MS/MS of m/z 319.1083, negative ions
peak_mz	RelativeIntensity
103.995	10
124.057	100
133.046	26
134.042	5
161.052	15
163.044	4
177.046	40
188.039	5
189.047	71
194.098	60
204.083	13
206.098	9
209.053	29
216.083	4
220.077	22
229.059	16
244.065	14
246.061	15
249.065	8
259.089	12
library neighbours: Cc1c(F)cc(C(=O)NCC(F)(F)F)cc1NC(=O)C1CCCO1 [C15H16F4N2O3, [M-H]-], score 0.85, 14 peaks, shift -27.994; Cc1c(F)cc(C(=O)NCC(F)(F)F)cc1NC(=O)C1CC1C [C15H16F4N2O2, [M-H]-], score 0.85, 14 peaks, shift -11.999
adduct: [M-H]-
neutral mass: 320.1148
formula: C14H16F4N2O2
smiles: Cc1c(F)cc(C(=O)NCC(F)(F)F)cc1NC(=O)C(C)C
instrument: Bruker timsTOF Pro 2
collision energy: 40 eV
ccs: 167.8
